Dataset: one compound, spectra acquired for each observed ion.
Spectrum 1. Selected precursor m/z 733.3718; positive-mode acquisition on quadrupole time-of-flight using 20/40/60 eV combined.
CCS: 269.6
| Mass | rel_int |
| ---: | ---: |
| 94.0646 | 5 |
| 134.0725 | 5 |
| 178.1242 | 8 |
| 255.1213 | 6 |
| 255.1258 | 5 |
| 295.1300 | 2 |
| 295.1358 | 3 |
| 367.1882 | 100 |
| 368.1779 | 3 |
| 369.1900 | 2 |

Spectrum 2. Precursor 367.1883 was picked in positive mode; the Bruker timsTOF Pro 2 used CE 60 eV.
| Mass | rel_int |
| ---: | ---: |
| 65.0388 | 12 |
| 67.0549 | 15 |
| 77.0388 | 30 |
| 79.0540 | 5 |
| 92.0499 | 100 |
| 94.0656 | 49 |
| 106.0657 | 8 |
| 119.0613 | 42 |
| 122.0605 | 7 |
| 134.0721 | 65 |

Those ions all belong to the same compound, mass 366.1823 from 733.3718 as [2M+H]+, 366.1810 from 367.1883 as [M+H]+.
Question: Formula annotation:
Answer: C19H22N6O2
Question: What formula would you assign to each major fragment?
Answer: from the [M+H]+ precursor, 134.0721 C7H8N3+; 119.0613 C7H7N2+; 94.0656 C6H8N+; 92.0499 C6H6N+; 77.0388 C6H5+
Question: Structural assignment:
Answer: Cc1ccnc(-c2noc(C3CCc4nnn(C5CCOCC5)c4C3)n2)c1
